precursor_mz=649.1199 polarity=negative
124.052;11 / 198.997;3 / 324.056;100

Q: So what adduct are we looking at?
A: [2M-H]-
Q: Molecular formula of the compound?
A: C14H13ClFN3O3
Q: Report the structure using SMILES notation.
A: c1(C(CC(=O)O)NC(=O)c2ccnn2C)ccc(Cl)c(F)c1
Q: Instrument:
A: Bruker timsTOF Pro 2
Q: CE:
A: 20/40/60 eV combined
Q: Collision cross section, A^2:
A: 240.4
